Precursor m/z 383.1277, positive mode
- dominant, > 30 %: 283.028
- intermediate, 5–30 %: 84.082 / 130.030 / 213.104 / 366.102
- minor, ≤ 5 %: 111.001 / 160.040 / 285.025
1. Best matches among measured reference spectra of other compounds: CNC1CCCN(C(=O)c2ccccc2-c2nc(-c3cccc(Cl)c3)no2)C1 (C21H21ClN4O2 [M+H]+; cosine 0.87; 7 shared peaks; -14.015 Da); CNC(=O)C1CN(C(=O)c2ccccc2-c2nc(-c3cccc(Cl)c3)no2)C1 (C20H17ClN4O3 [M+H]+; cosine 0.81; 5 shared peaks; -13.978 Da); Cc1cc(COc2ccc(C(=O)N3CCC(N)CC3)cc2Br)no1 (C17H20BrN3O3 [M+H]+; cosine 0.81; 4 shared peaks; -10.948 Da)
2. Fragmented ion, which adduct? [M+H]+
3. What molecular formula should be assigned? C20H19ClN4O2
4. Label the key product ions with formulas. 283.028 C15H8ClN2O2+, 130.030 C8H4NO+, 84.082 C5H10N+
5. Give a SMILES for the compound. O=C(NCC1CCCN1)c1ccccc1-c1nc(-c2cccc(Cl)c2)no1
6. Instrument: Bruker timsTOF Pro 2
7. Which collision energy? 40 eV
8. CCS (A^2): 184.8
